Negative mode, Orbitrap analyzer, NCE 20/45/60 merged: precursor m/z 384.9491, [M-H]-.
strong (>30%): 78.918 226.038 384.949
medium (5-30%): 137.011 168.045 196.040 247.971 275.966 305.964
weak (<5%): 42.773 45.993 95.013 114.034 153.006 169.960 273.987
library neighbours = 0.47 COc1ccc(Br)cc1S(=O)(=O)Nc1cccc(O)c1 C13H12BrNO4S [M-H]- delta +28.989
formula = C13H11BrN2O5S
fragments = 169.960 C6H5BrN-; 137.011 C6H3NO3-; 78.918 Br-; 45.993 NO2-
smiles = COc1ccc(S(=O)(=O)Nc2ccc(Br)cc2)cc1[N+](=O)[O-]
